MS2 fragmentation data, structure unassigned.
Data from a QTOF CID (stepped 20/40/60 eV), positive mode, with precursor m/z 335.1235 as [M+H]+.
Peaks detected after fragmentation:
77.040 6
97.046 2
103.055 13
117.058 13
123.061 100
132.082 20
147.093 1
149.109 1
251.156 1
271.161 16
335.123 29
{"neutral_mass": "334.1151", "precursor_ion": "C17H20FN2O2S+", "formula": "C17H19FN2O2S", "rdbe": "9", "smiles": "Cc1ccc(CS(=O)(=O)NCC2(c3ccccn3)CC2)c(F)c1"}
